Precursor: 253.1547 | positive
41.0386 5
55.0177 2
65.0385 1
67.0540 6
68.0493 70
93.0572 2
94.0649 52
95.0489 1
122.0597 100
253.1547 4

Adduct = [M+H]+
Neutral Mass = 252.1474
Candidate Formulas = C13H20N2O3 (+0.1 ppm), C8H21ClN6O (+3.5 ppm), C7H21N6O2P (+4.2 ppm); 5 CHNOPSFCl formulas within 5 ppm
Formula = C13H20N2O3
Groups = alcohol, tertiary amine, piperidine
Smiles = OCC1CN(Cc2cnc(C3CC3)o2)CCC1O
Instrument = Orbitrap ID-X, MSn scans merged into one pseudo-MS2
Collision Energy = NCE 20/30/40/60 merged
